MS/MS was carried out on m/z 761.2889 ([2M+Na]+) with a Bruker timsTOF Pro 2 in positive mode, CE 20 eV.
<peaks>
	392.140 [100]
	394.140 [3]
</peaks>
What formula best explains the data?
C20H23N3O2S
Top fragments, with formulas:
392.140 C20H23N3NaO2S+
Total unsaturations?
11
